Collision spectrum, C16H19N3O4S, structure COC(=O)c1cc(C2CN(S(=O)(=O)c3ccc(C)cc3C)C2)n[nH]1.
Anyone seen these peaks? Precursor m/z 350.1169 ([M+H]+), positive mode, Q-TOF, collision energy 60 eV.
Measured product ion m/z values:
>30% at m/z 105.070 [C8H9+]; 103.055 [C8H7+]; 79.055; 77.039 [C6H5+].
5-30% at m/z 121.040 [C6H5N2O+]; 120.056 [C6H6N3+].
<5% at m/z 133.040 [C7H5N2O+]; 94.053 [C5H6N2+]; 93.045 [C5H5N2+].
CCS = 184.0
